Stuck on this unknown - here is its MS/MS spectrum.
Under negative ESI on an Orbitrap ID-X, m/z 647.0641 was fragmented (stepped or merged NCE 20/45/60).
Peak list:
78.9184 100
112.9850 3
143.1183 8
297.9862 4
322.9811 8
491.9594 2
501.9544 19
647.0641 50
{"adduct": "[M-H]-", "formula": "C31H30Br2N4O2", "groups": "amide; tertiary amine; benzene ring; pyridine; aryl bromide", "smiles": "CCN(CC)CCC(=O)N1N=C(c2c(-c3ccccc3)c3cc(Br)ccc3[nH]c2=O)CC1c1ccc(Br)cc1"}
